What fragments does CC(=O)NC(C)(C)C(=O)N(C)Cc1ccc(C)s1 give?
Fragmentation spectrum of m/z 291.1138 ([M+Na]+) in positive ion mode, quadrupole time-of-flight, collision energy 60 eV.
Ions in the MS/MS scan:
67.056	63
77.039	253
79.051	54
109.043	44
110.018	66	C6H6S+
111.026	999	C6H7S+
